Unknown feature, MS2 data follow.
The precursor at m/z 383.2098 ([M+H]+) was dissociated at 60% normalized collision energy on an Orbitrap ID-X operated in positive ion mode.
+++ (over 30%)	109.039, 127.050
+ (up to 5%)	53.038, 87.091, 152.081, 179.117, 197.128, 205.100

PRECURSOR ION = C18H31N4O3S+
FORMULA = C18H30N4O3S
SMILES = CCC(CC)n1nc(C(=O)N2CCN(C3CCS(=O)(=O)C3)CC2)cc1C
